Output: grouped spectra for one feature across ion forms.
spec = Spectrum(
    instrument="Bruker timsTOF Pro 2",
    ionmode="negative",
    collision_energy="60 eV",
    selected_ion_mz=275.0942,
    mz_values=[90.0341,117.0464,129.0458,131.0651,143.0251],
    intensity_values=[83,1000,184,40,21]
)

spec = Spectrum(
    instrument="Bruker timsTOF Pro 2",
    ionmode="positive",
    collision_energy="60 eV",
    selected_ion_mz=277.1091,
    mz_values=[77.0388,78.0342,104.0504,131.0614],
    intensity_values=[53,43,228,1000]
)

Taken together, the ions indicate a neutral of 276.1015 from 275.0942 as [M-H]-; 276.1018 from 277.1091 as [M+H]+.
Which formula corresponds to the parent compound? C16H12N4O. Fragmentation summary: from the [M+H]+ precursor, 131.0614 C8H7N2+; 104.0504 C7H6N+; 77.0388 C6H5+. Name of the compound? N-(3-cyanophenyl)-2-{1H-pyrrolo[2,3-b]pyridin-3-yl}acetamide. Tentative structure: N#Cc1cccc(NC(=O)Cc2c[nH]c3ncccc23)c1.
